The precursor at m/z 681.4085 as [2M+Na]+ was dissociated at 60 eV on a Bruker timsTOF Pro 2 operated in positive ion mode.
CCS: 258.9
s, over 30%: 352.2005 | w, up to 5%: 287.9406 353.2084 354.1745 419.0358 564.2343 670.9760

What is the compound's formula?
C19H27N3O2
Formula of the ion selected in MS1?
C38H54N6NaO4+
Main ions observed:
352.2005 C19H27N3NaO2+
